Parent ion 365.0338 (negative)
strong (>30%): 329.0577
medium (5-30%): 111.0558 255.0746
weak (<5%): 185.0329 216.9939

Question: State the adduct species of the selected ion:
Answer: [M+Cl]-
Question: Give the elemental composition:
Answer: C14H13F3N2O2S
Question: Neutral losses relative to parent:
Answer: ClH (hydrogen chloride) to 329.0577
Question: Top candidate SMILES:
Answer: Cc1nc(SCC(=O)Nc2cccc(C(F)(F)F)c2)oc1C
Question: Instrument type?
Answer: Orbitrap ID-X
Question: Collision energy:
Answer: NCE 20%
